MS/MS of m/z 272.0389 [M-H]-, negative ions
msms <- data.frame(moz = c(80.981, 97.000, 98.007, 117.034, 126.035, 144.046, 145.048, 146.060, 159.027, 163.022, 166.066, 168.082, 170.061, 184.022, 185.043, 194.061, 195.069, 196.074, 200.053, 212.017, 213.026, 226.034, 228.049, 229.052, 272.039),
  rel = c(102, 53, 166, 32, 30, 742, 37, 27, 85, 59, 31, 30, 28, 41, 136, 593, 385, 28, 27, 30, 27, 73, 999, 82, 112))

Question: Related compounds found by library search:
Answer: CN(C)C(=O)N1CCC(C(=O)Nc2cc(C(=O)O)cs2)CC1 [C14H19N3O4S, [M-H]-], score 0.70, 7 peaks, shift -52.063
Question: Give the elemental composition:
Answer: C14H11NO3S
Question: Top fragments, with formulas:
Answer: 228.049 C13H10NOS-, 226.034 C13H8NOS-, 184.022 C11H6NS-, 144.046 C9H6NO-, 117.034 C8H5O-, 98.007 C4H4NS-, 97.000 C4H3NS-, 80.981 C4HS-
Question: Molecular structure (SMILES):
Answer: O=C(O)c1csc(NC(=O)C2Cc3ccccc32)c1
Question: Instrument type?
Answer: Bruker timsTOF Pro 2
Question: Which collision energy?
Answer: stepped 20/40/60 eV
Question: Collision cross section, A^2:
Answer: 163.9
